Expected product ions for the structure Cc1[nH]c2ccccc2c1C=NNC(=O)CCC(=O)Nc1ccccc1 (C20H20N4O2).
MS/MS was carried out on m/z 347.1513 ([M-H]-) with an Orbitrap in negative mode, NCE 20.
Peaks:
155.061 11 C10H7N2-
172.087 100 C10H10N3-
174.055 8 C10H8NO2-
254.092 17 C14H12N3O2-
347.150 51 C20H19N4O2-
